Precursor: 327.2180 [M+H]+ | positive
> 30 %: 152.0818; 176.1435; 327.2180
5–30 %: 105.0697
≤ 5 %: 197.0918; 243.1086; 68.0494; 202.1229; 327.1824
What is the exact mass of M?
326.2107
State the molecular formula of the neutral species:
C19H26N4O
Write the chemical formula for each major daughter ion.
176.1435 C12H18N+, 152.0818 C7H10N3O+, 105.0697 C8H9+
Structure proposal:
CCc1nn(C)cc1NC(=O)N1CCC(c2ccccc2C)CC1
Instrument:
Orbitrap ID-X
Which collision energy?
NCE 20
